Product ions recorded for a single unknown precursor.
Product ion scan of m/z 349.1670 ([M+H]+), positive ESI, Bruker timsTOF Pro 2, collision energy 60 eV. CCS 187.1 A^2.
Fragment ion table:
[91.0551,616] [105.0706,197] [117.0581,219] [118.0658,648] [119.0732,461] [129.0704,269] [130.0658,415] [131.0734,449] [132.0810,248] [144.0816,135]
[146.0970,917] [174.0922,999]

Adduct [M+H]+ -> M = 349.1670 - 1.0073 = 348.1597 Da
Taking C20H20N4O2 from the 59 candidates at 10 ppm (+3.2 ppm error, RDBE 13).
Proposed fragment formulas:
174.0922 C11H12NO+, loss of C9H9N3O
146.0970 C10H12N+, loss of C10H9N3O2
131.0734 C9H9N+, loss of C11H12N3O2
130.0658 C9H8N+, loss of C11H13N3O2
119.0732 C8H9N+, loss of C12H12N3O2
118.0658 C8H8N+, loss of C12H13N3O2
91.0551 C7H7+, loss of C13H14N4O2; benzyl/tropylium
The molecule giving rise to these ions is C#CCNC(=O)c1ccc(NCc2cccc(N3CCCC3=O)c2)nc1 (C20H20N4O2).
